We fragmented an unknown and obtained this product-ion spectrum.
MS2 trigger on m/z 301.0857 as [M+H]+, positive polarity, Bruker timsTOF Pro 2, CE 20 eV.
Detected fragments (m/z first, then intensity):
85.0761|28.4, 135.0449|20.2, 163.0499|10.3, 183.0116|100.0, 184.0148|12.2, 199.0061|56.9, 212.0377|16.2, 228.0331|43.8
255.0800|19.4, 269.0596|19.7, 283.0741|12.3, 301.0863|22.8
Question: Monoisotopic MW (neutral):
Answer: 300.0780
Question: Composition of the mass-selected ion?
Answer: C12H17N2O5S+
Question: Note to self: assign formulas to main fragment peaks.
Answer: 228.0331 C9H10NO4S+, 199.0061 C8H7O4S+, 183.0116 C8H7O3S+
Question: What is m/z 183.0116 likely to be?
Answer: C8H7O3S+
Question: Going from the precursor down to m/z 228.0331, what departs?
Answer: C3H7NO
Question: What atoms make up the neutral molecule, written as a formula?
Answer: C12H16N2O5S
Question: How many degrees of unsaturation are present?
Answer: 6
Question: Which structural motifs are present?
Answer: ester, amide, methoxy, sulfonamide, benzene ring
Question: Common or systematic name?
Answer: methyl 4-{[(ethylcarbamoyl)methyl]sulfamoyl}benzoate
Question: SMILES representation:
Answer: c1cc(C(=O)OC)ccc1S(=O)(=O)NCC(=O)NCC
